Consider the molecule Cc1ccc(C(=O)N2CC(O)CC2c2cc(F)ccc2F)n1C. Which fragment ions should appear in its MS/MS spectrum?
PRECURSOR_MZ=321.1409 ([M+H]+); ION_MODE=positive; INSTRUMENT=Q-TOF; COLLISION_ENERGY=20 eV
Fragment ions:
321.142 89 C17H19F2N2O2+
226.068 18 C11H10F2NO2+
208.058 4 C11H8F2NO+
182.078 10 C10H10F2N+
165.052 15 C10H7F2+
141.052 14 C8H7F2+
122.061 100 C7H8NO+
86.024 14 C3H4NO2+
CCS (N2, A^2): 168.6
